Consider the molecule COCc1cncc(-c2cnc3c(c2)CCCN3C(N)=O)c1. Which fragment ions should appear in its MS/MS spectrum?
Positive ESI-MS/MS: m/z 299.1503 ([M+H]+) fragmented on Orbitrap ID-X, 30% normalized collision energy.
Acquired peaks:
240.114 4 C14H14N3O+
254.093 19 C14H12N3O2+
254.129 8 C15H16N3O+
256.145 100 C15H18N3O+
282.124 84 C16H16N3O2+
299.151 16 C16H19N4O2+
